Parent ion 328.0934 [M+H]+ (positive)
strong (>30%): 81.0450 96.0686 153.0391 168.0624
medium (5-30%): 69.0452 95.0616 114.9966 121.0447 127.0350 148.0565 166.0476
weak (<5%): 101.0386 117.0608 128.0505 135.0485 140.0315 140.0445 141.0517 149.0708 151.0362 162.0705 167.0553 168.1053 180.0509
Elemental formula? C14H15F2N3O2S
What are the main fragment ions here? 168.0624 C9H8F2N+; 96.0686 C5H8N2+; 81.0450 C4H5N2+
Structure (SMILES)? CCn1cc(S(=O)(=O)N2CCCc3cc(F)c(F)cc32)cn1
MS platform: Bruker timsTOF Pro 2
CE: 60 eV
Collision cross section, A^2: 172.5
